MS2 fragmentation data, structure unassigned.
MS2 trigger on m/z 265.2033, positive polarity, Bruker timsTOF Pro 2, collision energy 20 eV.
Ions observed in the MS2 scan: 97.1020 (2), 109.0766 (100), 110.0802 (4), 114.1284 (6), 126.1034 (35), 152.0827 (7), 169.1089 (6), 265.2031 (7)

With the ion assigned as [M+H]+, the free molecule has mass 265.2033 - 1.0073 = 264.1960.
With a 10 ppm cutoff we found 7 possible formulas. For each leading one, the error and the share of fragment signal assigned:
C11H25FN4O2 -0.5 ppm, 5%
C12H29N2O2P -2.4 ppm, 5%
C14H24N4O +3.8 ppm, 98%
C11H28N4OS -8.9 ppm, 5%
C7H21FN10 +9.7 ppm, 27%
Since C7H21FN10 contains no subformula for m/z 152.0827, and C14H24N4O yields C7H10N3O+, the latter is preferred.
Since C14H24N4O explains more fragment intensity than any rival, it was chosen (+3.8 ppm, RDBE 5).
Product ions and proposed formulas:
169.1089 C7H13N4O+, loss of C7H12
152.0827 C7H10N3O+, loss of C7H15N
126.1034 C6H12N3+, loss of C8H13NO
114.1284 C7H16N+, loss of C7H9N3O
109.0766 C6H9N2+, loss of C8H16N2O
Interpreted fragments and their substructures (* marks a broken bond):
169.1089 *NC(=O)NCCc1cnn(C)c1
152.0827 *C(=O)NCCc1cnn(C)c1
126.1034 *NCCc1cnn(C)c1
114.1284 *NC1CCCCCC1
Our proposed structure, Cn1cc(CCNC(=O)NC2CCCCCC2)cn1, matches the formula C14H24N4O.
